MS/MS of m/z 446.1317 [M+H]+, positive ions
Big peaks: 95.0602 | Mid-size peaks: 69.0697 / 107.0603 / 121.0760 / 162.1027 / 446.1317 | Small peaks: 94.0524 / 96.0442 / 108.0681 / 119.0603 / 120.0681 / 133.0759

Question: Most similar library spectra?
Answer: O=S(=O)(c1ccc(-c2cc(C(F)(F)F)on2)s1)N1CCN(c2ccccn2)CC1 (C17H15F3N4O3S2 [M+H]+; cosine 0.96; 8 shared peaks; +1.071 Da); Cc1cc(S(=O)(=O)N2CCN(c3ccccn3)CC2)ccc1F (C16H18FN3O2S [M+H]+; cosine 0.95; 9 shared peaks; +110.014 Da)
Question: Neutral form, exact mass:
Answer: 445.1242
Question: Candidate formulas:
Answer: C20H23N5O3S2 (+0.4 ppm), C13H29ClN7O2PS2 (-1.4 ppm), C19H19N5O8 (+2.4 ppm), C14H24N9O2PS2 (+2.7 ppm); 131 CHNOPSFCl formulas within 5 ppm
Question: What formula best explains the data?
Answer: C20H23N5O3S2
Question: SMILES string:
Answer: O=S(=O)(c1cc(-c2noc(C3CCCC3)n2)cs1)N1CCN(c2ccccn2)CC1
Question: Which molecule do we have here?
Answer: 1-{[4-(5-CYCLOPENTYL-1,2,4-OXADIAZOL-3-YL)THIOPHEN-2-YL]SULFONYL}-4-(PYRIDIN-2-YL)PIPERAZINE
Question: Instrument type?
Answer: Orbitrap ID-X
Question: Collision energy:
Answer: 45% (normalized)
